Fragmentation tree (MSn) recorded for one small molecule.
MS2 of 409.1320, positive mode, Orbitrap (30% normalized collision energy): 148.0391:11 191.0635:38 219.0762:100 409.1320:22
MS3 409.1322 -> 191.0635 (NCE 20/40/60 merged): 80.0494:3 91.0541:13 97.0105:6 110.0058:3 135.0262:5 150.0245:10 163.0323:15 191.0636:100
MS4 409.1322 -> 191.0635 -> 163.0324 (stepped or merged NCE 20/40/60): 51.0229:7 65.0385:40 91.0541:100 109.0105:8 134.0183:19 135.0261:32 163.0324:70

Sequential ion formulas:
C21H21N4O3S+ -(C11H10N2O3)-> C10H11N2S+ -(C2H4)-> C8H7N2S+
{"adduct": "[M+H]+", "formula": "C21H20N4O3S", "smiles": "O=C(Cn1c(=O)oc2ccccc21)NCCn1nc(-c2cccs2)cc1C1CC1"}
